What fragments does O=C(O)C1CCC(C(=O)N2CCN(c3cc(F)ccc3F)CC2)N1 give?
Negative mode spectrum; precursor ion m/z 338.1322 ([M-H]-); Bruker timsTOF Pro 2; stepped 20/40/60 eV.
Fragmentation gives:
[(112.0408 7) [C5H6NO2-],(128.0323 20) [C6H4F2N-],(197.0908 13) [C10H11F2N2-],(205.0428 4),(248.1415 5),(292.1301 8) [C15H16F2N3O-],(294.1443 11) [C15H18F2N3O-],(338.1311 100) [C16H18F2N3O3-]]
Collision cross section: 188.6
